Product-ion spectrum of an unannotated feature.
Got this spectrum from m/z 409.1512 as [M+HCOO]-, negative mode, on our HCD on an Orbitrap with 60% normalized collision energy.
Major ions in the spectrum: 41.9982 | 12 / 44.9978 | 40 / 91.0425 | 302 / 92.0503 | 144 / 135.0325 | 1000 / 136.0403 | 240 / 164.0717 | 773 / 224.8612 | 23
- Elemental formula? C20H20N4O3
- Functional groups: ester, urea, benzene ring, pyrazole
- 2D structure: c1cnn(-c2ccc(CNC(=O)Nc3ccc(C(=O)OCC)cc3)cc2)c1
- Best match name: Ethyl 4-((4-pyrazol-1-ylphenyl)methylcarbamoylamino)benzoate
